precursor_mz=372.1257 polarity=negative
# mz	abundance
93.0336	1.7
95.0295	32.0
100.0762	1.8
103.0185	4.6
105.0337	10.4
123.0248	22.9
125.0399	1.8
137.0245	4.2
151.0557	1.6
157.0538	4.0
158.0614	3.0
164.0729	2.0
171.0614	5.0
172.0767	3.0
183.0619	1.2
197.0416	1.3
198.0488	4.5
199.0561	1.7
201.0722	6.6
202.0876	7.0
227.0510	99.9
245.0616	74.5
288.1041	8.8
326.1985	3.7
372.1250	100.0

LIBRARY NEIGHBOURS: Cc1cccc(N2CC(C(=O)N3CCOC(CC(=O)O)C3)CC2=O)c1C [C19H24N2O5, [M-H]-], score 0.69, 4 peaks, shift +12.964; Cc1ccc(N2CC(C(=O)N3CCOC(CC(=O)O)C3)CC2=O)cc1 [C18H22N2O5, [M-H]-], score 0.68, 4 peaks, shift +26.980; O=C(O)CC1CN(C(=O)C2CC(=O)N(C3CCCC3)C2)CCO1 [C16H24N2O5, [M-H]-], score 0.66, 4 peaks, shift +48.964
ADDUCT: [M-H]-
FORMULA: C20H20FNO5
FRAGMENTS: 288.1041 C16H15FNO3-, 227.0510 C14H8FO2-, 123.0248 C7H4FO-, 105.0337 C7H5O-, 95.0295 C6H4F-
SMILES: O=C(O)CC1CN(C(=O)c2ccccc2OCc2ccc(F)cc2)CCO1
INSTRUMENT: Bruker timsTOF Pro 2
COLLISION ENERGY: stepped 20/40/60 eV
CCS: 203.4
